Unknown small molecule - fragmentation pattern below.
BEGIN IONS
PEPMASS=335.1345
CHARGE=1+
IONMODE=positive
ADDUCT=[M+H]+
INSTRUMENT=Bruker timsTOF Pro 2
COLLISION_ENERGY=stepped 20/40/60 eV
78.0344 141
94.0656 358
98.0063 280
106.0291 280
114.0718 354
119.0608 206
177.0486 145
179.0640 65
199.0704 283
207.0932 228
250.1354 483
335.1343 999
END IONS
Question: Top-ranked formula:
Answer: C16H19FN4OS
Question: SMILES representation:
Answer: CN(CC1CC(F)CN1Cc1nccs1)C(=O)c1ccncc1
Question: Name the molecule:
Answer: N-{[(2S,4S)-4-fluoro-1-[(1,3-thiazol-2-yl)methyl]pyrrolidin-2-yl]methyl}-N-methylpyridine-4-carboxamide
